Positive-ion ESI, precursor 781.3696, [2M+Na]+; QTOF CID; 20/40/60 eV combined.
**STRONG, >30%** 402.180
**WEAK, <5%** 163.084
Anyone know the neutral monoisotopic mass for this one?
379.1896
Which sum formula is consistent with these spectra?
C22H25N3O3
Main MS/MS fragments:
402.180 C22H25N3NaO3+
Please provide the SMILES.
COc1ccccc1C(NC(=O)N1CCN(C2CC2)C(=O)C1)c1ccccc1
